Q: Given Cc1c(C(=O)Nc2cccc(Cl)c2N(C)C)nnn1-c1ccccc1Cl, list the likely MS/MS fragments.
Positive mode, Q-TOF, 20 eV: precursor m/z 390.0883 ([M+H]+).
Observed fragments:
- strong, 30-100%: 390.0895
- medium, 5-30%: 167.0376	181.0532	192.0212	197.0484	207.0690	362.0831
